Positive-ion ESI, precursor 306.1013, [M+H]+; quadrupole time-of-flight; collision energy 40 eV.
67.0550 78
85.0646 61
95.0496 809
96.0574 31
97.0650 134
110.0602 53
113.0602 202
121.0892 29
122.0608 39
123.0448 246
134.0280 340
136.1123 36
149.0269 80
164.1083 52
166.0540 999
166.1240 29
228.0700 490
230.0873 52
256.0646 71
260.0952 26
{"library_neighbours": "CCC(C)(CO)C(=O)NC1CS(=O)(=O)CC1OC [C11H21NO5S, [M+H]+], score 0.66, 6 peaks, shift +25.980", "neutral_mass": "305.0933", "candidate_formulas": "C12H17ClFN3O3 (-0.7 ppm), C8H15F4N5OS (+2.2 ppm), C12H19NO6S (+2.3 ppm), C8H12F5N5O2 (+9.5 ppm); 48 CHNOPSFCl formulas within 10 ppm", "formula": "C12H19NO6S", "fragments": "228.0700 C10H14NO3S+; 166.0540 C5H12NO3S+; 134.0280 C4H8NO2S+; 123.0448 C7H7O2+; 95.0496 C6H7O+", "groups": "carboxylic acid, amide, sulfone, methoxy", "smiles": "COC1CS(=O)(=O)CC1NC(=O)C1(C(=O)O)CC1(C)C"}
